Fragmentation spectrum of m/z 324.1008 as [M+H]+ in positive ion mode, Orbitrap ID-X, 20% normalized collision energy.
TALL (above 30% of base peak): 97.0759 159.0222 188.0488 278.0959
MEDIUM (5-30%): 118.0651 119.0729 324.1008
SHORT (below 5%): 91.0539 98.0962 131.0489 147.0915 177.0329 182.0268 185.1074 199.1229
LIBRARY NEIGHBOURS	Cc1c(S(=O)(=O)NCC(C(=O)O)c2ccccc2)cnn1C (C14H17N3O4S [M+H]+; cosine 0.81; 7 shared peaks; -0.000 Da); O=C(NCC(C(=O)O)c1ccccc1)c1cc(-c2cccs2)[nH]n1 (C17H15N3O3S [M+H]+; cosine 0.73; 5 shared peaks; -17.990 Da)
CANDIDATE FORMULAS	C14H17N3O4S (-1.4 ppm), C14H20ClF2NOS (+4.0 ppm), C11H18FN3O5S (-4.9 ppm); 33 CHNOPSFCl formulas within 5 ppm
FORMULA	C14H17N3O4S
DIAGNOSTIC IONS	91.0539 = benzyl/tropylium
GROUPS	carboxylic acid, sulfonamide, benzene ring, pyrazole
SMILES	Cc1cnn(C)c1S(=O)(=O)NCC(C(=O)O)c1ccccc1
